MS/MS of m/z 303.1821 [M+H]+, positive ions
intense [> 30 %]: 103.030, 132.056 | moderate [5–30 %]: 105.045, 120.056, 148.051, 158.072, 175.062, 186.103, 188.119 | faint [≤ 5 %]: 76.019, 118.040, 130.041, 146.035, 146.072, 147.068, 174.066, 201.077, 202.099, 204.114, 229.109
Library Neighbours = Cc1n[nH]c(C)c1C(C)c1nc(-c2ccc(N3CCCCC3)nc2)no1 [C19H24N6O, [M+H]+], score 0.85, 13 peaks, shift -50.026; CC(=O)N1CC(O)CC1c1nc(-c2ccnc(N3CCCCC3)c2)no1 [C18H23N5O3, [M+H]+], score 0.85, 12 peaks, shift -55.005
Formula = C16H22N4O2
Smiles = COC(C)(C)c1nc(-c2ccc(N3CCCCC3)nc2)no1
Instrument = Bruker timsTOF Pro 2
Collision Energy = 60 eV
Ccs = 181.8
